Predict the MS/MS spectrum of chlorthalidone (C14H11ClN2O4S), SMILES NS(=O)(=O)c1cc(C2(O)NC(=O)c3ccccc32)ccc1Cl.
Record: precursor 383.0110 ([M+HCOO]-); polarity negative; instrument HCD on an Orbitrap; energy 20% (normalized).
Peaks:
[337.0035,100.0]
[189.9727,13.1] <C6H5ClNO2S->
[146.0242,10.8] <C8H4NO2->
[318.9934,5.4] <C14H8ClN2O3S->
